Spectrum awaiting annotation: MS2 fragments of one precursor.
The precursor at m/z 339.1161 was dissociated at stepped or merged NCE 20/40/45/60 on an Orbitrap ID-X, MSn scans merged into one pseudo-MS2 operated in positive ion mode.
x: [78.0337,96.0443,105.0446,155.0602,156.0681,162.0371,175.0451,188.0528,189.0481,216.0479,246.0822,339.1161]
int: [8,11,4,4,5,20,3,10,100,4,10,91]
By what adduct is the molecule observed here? [M+H]+. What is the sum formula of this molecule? C19H18N2O2S. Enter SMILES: CC(Oc1ccccc1)C(=O)NCc1ccnc(-c2ccsc2)c1.
